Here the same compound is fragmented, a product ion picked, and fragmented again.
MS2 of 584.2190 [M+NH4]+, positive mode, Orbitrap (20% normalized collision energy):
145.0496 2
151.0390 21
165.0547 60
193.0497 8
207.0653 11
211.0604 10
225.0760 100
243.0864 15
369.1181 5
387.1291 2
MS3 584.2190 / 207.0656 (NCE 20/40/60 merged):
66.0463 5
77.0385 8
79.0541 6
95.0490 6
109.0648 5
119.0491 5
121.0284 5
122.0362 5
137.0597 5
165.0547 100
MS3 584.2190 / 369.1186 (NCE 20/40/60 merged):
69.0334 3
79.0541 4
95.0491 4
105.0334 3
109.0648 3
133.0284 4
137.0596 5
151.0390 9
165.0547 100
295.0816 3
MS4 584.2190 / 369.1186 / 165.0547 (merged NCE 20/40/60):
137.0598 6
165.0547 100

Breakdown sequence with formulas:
C23H38NO16+, minus C12H27NO12 gives C11H11O4+
C23H38NO16+, minus C6H17NO7 gives C17H21O9+, minus C8H12O6 gives C9H9O3+
{"formula": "C23H34O16", "np_class": "Terpenoids > Monoterpenoids", "name": "Methyl glucooleoside", "smiles": "CC=C1C(OC2OC(CO)C(O)C(O)C2O)OC=C(C(=O)OC)C1CC(=O)OC1OC(CO)C(O)C(O)C1O", "reported_from": "Syringa vulgaris, Syringa josikaea"}
